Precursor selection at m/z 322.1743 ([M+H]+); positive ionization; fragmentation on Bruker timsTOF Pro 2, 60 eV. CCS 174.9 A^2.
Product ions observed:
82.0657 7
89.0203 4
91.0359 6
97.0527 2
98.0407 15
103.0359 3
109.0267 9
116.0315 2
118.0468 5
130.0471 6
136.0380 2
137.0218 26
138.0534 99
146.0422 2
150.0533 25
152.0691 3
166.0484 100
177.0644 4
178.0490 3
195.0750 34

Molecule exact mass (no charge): 321.1664
Determine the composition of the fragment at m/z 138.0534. C5H7F3N+
The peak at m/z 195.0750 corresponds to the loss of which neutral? C7H13NO
Write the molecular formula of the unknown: C14H22F3N3O2
Sum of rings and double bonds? 4
Compound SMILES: NC(=O)C1CN(CCC(=O)NC2CCCC2)CC1C(F)(F)F
